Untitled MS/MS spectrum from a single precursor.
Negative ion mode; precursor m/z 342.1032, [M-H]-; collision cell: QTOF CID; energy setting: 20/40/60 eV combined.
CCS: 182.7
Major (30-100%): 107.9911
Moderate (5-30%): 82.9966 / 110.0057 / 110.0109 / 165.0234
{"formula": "C16H17N5O2S", "groups": "amide, methoxy, benzene ring, thiophene", "name": "N-[2-(2-methoxyphenyl)ethyl]-2-[5-(thiophen-2-yl)-2H-1,2,3,4-tetrazol-2-yl]acetamide", "smiles": "COc1ccccc1CCNC(=O)Cn1nnc(-c2cccs2)n1"}
